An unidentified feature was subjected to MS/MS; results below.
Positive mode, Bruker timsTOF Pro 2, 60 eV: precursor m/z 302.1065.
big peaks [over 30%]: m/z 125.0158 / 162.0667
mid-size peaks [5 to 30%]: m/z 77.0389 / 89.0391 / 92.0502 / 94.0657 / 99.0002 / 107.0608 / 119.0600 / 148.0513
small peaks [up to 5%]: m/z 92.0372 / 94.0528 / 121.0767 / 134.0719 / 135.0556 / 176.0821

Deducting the [M+H]+ adduct from the precursor gives 302.1065 - 1.0073 = 301.0992 Da.
35 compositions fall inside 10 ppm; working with C16H16ClN3O (+3.4 ppm; RDBE 10).
Major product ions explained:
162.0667 C8H8N3O+, loss of C8H9Cl
148.0513 C7H6N3O+, loss of C9H11Cl
135.0556 C7H7N2O+, loss of C9H10ClN
125.0158 C7H6Cl+, loss of C9H11N3O; chlorobenzyl
119.0600 C7H7N2+, loss of C9H10ClNO
107.0608 C6H7N2+, loss of C10H10ClNO
92.0372 C5H4N2+, loss of C11H13ClNO
89.0391 C7H5+, loss of C9H12ClN3O
77.0389 C6H5+, loss of C10H12ClN3O; phenyl
Substructures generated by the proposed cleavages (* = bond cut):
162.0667 *N(*)C(=O)c1cncnc1C1CC1
148.0513 *CN(C)C(=O)c1cncnc1*
125.0158 *Cc1ccccc1Cl
119.0600 *c1cncnc1C1CC1
Annotation: CN(Cc1ccccc1Cl)C(=O)c1cncnc1C1CC1, C16H16ClN3O
